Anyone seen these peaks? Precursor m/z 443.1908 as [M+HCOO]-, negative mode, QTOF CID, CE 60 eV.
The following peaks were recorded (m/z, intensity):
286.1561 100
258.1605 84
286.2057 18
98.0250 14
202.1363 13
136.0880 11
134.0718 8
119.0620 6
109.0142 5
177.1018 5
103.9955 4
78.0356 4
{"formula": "C19H25F3N4O2", "name": "N-(2-cyclopentyl-4,5,6,7-tetrahydro-2H-indazol-7-yl)-5-oxo-1-(2,2,2-trifluoroethyl)pyrrolidine-3-carboxamide", "smiles": "O=C(NC1CCCc2cn(C3CCCC3)nc21)C1CC(=O)N(CC(F)(F)F)C1"}
